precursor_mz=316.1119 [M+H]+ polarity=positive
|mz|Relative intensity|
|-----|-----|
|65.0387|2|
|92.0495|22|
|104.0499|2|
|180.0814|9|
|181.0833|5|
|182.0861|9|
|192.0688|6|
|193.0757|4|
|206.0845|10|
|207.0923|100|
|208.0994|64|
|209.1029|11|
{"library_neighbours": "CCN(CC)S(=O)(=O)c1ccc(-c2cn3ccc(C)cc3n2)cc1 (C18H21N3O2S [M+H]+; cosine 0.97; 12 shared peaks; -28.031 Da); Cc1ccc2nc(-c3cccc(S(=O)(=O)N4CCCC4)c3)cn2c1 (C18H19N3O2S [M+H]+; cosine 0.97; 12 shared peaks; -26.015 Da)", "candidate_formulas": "C16H17N3O2S (+1.5 ppm), C10H23Cl2N5S (-1.6 ppm), C13H15F6NO (-3.7 ppm), C9H14FN9OS (+6.4 ppm); 47 CHNOPSFCl formulas within 10 ppm", "formula": "C16H17N3O2S", "smiles": "c1c(-c2ccc(S(=O)(=O)N(C)C)cc2)nc2cc(C)ccn12", "instrument": "Bruker timsTOF Pro 2", "collision_energy": "60 eV", "ccs": "179.0"}
